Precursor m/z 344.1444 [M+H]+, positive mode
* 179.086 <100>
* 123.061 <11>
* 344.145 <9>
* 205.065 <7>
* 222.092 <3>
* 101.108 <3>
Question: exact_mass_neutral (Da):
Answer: 343.1366
Question: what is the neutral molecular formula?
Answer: C15H22FN3O3S
Question: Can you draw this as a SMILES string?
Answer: Cc1ccc(CNC(=O)N2CCCN(S(C)(=O)=O)CC2)cc1F
Question: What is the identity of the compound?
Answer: N-[(3-fluoro-4-methylphenyl)methyl]-4-methanesulfonyl-1,4-diazepane-1-carboxamide
Question: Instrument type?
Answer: Bruker timsTOF Pro 2
Question: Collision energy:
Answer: 20 eV
Question: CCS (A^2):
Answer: 173.6
